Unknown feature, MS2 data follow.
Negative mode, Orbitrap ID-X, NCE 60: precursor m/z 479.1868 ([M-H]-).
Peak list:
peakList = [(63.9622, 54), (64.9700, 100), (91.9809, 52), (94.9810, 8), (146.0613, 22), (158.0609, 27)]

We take [M-H]-, so the intact neutral weighs 479.1868 + 1.0073 = 480.1941 Da.
For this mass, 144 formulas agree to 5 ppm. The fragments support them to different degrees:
C20H33FN2O8S -0.2 ppm, 100%
C24H28N6O3S -0.6 ppm, 100%
C16H32N8O5S2 +0.8 ppm, 100%
The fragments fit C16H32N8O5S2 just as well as C24H28N6O3S, but the true formula is C24H28N6O3S (-0.6 ppm, RDBE 14).
Diagnostic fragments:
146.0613 C9H8NO-, loss of C15H19N5O2S
91.9809 CH2NO2S-, loss of C23H25N5O
64.9700 HO2S-, loss of C24H26N6O
63.9622 O2S-, loss of C24H27N6O
Substructures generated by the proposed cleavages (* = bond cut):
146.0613 *Oc1ccc2[nH]c(C)cc2c1
Annotated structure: Sulfatinib (C24H28N6O3S), Cc1cc2cc(Oc3ccnc(Nc4cccc(CS(=O)(=O)NCCN(C)C)c4)n3)ccc2[nH]1
